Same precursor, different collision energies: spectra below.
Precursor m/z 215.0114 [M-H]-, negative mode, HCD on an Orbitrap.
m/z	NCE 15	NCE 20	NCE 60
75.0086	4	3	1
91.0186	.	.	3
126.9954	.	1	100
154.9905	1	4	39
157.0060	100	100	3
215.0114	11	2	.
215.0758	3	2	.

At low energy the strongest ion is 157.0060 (C7H6ClO2-), but at high energy 126.9954 (C6H4ClO-) outgrows it.
1. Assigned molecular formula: C9H9ClO4
2. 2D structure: c1(CO)cc(Cl)ccc1OCC(=O)O
3. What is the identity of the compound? Cloxyfonac
